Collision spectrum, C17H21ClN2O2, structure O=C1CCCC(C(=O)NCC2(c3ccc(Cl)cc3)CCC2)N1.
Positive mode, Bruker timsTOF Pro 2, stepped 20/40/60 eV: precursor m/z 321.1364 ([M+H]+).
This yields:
Dominant (over 30%): 98.0602 125.0156 321.1369 | Intermediate (5 to 30%): 70.0650 89.0385 143.0823 179.0628 196.0896 | Minor (up to 5%): 129.0700
